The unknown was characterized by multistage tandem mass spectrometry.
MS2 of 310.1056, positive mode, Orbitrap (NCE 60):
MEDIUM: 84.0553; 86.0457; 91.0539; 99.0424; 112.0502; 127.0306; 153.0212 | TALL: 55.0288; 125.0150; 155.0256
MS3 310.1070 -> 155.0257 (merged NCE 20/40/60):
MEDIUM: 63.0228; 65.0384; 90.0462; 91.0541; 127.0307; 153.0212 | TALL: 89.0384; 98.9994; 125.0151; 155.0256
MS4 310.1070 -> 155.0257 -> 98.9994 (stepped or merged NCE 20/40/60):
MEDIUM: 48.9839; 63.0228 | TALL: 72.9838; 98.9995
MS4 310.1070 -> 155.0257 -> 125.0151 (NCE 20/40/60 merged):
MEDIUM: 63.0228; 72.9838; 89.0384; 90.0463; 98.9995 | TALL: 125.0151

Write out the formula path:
C13H17ClN5O2+ -(C5H9N5O)-> C8H8ClO+ -(C3H4O)-> C5H4Cl+
C13H17ClN5O2+ -(C5H9N5O)-> C8H8ClO+ -(CH2O)-> C7H6Cl+
adduct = [M+H]+
formula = C13H16ClN5O2
smiles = CCCn1nnnc1NC(=O)COc1ccc(Cl)cc1C
